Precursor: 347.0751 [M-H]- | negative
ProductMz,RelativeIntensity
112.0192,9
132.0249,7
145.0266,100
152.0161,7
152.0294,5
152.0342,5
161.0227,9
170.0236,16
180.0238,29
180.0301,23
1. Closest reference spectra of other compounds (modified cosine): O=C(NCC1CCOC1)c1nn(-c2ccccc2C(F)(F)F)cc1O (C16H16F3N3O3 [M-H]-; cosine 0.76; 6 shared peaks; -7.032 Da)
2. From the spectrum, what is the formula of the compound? C16H11F3N4O2
3. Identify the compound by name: N-{[3-(pyridin-2-yl)-1,2,4-oxadiazol-5-yl]methyl}-3-(trifluoromethyl)benzamide
4. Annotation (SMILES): O=C(NCc1nc(-c2ccccn2)no1)c1cccc(C(F)(F)F)c1
5. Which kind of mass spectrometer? Bruker timsTOF Pro 2
6. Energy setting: 60 eV
7. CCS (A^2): 183.2
